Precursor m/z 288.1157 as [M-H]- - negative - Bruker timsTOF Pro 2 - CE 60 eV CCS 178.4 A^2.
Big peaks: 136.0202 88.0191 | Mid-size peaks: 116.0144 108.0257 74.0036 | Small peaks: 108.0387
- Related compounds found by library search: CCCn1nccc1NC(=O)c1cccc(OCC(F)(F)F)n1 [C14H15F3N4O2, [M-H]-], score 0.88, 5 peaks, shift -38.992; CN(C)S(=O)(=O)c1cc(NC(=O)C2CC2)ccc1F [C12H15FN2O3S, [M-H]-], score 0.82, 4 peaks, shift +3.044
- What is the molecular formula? C15H16FN3O2
- Give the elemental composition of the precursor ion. C15H15FN3O2-
- Report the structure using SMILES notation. NC1CC(C(=O)NCc2noc3ccc(F)cc23)C2CC12
